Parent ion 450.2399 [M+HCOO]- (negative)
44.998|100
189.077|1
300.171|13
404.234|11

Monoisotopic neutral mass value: 405.2416. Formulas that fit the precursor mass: C25H31N3O2 (+0.2 ppm), C19H36ClF4NO (-1.1 ppm), C14H33F2N5O6 (+4.5 ppm); 24 CHNOPSFCl formulas within 5 ppm. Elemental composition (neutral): C25H31N3O2. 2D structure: O=C(NC1CCN(Cc2ccccc2)CC1)C1CC(=O)N(CCc2ccccc2)C1. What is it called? N-(1-BENZYLPIPERIDIN-4-YL)-5-OXO-1-(2-PHENYLETHYL)PYRROLIDINE-3-CARBOXAMIDE. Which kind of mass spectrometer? Orbitrap ID-X. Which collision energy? 20% (normalized).
